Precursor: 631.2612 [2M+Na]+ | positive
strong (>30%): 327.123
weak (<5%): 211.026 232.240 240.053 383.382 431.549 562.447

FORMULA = C15H20N4OS
PRECURSOR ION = C30H40N8NaO2S2+
SMILES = Cc1c(C(=O)N2CCN(Cc3ccsc3)CC2)cnn1C
INSTRUMENT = Bruker timsTOF Pro 2
COLLISION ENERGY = 40 eV
CCS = 271.0
